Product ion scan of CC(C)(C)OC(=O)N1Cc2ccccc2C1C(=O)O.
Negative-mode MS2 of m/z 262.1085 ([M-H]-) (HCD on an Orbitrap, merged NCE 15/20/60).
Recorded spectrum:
> 57.0339,0.289
> 73.0652,0.348
> 116.0499,1.000
> 117.0551,0.123
> 132.0448,0.149
> 144.0448,0.169
> 154.0503,0.118
> 218.1181,0.132
> 262.1080,0.149
